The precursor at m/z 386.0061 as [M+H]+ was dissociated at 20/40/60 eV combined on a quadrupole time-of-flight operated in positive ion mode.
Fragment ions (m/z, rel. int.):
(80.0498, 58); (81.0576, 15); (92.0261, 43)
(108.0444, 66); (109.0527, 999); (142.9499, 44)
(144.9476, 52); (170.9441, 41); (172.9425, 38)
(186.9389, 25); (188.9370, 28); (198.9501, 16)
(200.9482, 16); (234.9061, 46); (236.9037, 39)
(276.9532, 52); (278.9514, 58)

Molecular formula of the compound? C15H16BrNO4S. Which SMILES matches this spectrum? CCCOc1cc(S(=O)(=O)Nc2ccccc2O)ccc1Br. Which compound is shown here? 4-bromo-N-(2-hydroxyphenyl)-3-propoxybenzene-1-sulfonamide.
